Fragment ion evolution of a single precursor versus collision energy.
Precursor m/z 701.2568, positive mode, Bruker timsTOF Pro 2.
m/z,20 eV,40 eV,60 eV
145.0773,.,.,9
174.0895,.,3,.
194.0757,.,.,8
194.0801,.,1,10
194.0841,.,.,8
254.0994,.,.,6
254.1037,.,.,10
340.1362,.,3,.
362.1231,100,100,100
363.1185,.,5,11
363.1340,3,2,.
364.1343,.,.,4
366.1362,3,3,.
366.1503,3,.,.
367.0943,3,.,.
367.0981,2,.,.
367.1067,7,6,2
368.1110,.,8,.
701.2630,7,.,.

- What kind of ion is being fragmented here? [2M+Na]+
- Write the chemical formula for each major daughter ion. 362.1231 C17H17N5NaO3+, 194.0801 C10H12NO3+
- What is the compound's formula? C17H17N5O3
- Tentative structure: Cc1cc(C)n2nc(C(=O)NCC3COc4ccccc4O3)nc2n1
